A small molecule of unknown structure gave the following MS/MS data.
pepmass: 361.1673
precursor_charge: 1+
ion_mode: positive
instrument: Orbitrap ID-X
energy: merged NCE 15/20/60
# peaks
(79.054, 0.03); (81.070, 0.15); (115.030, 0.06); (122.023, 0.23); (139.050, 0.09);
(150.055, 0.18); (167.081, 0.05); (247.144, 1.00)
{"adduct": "[M+H]+", "neutral_mass": "360.1598", "precursor_ion": "C18H22FN4O3+", "fragments": "247.144 C14H19N2O2+, 150.055 C8H8NO2+, 122.023 C6H4NO2+", "formula": "C18H21FN4O3", "rdbe": "10", "groups": "amide, pyridine, pyrimidine, aryl fluoride", "smiles": "CCOc1ccc(C(=O)NC2CCC(Oc3ncc(F)cn3)CC2)cn1"}
